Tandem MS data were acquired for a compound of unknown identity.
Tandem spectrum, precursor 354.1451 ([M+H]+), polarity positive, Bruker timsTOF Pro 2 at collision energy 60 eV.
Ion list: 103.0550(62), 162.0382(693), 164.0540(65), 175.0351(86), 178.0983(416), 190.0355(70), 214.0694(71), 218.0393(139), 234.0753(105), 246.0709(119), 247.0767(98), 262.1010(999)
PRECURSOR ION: C17H22F2N3OS+
FRAGMENTS: 262.1010 C13H16N3OS+; 247.0767 C12H13N3OS+
FORMULA: C17H21F2N3OS
GROUPS: thiazole
SMILES: [nH]1nc(CC)c(CC)c(-c2nc(C3CCC(F)(F)CC3)cs2)c1=O
